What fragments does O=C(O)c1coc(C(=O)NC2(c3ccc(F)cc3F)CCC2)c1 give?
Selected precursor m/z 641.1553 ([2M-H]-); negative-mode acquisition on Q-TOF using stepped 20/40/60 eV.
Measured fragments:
peak_list = [(92.014,0.02,"C5H2NO-"),(163.056,0.13),(190.068,0.04,"C11H9FNO-"),(200.052,0.21),(228.047,0.13),(256.078,0.08,"C15H11FNO2-"),(320.074,1.00,"C16H12F2NO4-")]
CCS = 256.9
